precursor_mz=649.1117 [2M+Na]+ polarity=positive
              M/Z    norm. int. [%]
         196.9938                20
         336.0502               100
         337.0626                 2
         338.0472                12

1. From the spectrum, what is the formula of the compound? C14H16FNO2S2
2. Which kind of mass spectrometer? Bruker timsTOF Pro 2
3. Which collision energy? 20/40/60 eV combined
4. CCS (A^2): 231.3
